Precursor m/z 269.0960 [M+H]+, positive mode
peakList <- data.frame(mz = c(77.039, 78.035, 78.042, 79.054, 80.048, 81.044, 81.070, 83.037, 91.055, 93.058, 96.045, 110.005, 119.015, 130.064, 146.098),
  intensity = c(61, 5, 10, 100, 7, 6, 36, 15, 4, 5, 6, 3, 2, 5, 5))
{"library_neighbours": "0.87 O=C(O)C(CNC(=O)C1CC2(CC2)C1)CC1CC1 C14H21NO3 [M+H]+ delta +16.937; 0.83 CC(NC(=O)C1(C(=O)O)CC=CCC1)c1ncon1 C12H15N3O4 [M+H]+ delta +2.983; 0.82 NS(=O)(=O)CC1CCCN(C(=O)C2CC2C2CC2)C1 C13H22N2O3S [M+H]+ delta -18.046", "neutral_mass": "268.0882", "formula": "C12H16N2O3S", "fragments": "81.070 C6H9+, 81.044 C4H5N2+, 79.054 C6H7+", "smiles": "O=S1(=O)CCC(c2noc(C3CC3C3CC3)n2)C1", "instrument": "Bruker timsTOF Pro 2", "collision_energy": "60 eV", "ccs": "162.4"}
